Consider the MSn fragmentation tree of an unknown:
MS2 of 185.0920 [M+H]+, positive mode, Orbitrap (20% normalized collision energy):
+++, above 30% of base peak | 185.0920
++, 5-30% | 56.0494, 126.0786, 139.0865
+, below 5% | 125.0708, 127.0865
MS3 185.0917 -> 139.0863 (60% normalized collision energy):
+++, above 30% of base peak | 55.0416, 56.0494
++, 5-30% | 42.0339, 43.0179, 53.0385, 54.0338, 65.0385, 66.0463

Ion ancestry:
C8H13N2O3+ -(CH2O2)-> C7H11N2O+
Assigned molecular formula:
C8H12N2O3
Structure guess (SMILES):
Cc1nn(C)c(C)c1OCC(=O)O
